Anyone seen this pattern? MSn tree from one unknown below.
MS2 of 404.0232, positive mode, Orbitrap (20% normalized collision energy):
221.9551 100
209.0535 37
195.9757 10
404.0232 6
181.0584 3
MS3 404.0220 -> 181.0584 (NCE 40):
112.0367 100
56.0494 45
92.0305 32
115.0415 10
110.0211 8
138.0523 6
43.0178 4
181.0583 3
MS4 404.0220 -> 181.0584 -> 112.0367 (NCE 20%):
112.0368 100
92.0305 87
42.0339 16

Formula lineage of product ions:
C15H14BrF3N3O2+ -(C9H6BrNO)-> C6H8F3N2O+ -(C3H3NO)-> C3H5F3N+
Question: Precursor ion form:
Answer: [M+H]+
Question: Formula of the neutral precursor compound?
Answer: C15H13BrF3N3O2
Question: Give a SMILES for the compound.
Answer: O=C(NC1CCN(CC(F)(F)F)C1=O)c1[nH]c2ccccc2c1Br
